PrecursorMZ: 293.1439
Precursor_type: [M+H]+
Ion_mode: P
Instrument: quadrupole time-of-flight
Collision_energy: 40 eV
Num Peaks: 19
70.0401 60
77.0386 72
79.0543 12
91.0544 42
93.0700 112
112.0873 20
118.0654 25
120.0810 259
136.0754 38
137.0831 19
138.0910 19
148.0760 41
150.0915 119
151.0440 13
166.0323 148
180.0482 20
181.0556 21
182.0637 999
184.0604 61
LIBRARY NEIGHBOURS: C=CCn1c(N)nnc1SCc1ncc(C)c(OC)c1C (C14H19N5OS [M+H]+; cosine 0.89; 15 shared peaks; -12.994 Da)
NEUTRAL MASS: 292.1358
CANDIDATE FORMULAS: C11H18F6N2 (-2.7 ppm), C14H20N4OS (+2.9 ppm), C6H16F4N8O (-5.8 ppm), C15H21N2O2P (+8.8 ppm); 24 CHNOPSFCl formulas within 10 ppm
FORMULA: C14H20N4OS
SMILES: COc1c(C)cnc(CSc2nncn2C(C)C)c1C
